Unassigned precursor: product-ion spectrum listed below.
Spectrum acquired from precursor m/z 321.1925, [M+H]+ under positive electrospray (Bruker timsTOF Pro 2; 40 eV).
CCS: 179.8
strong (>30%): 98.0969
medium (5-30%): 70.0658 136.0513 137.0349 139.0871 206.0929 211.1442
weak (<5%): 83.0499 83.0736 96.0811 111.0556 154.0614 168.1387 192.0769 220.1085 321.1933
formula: C16H24N4O3
name: 6-methoxy-N-{1-[(oxolan-3-yl)methyl]piperidin-4-yl}pyridazine-3-carboxamide
smiles: COc1ccc(C(=O)NC2CCN(CC3CCOC3)CC2)nn1
